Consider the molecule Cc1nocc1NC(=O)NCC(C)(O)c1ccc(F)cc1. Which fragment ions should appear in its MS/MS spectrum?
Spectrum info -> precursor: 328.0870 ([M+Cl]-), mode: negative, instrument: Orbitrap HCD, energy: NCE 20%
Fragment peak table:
Mass	Abund	label
41.9980	0.08	CNO-
99.0192	0.30
194.0610	0.61
251.0824	0.34
292.1088	1.00
328.0860	0.11
